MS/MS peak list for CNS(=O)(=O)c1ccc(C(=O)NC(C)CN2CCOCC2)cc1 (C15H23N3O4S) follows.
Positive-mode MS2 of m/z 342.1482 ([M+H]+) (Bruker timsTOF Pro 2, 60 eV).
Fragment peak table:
- mz:75.0229; int:8
- mz:77.0383; int:14
- mz:78.0006; int:5
- mz:79.0542; int:15
- mz:93.0333; int:15
- mz:94.0651; int:4
- mz:104.0256; int:11
- mz:106.0652; int:26
- mz:121.0286; int:28
- mz:122.0600; int:11
- mz:128.1075; int:3
- mz:133.0765; int:3
- mz:134.0604; int:100
- mz:161.0840; int:16
- mz:198.0221; int:26
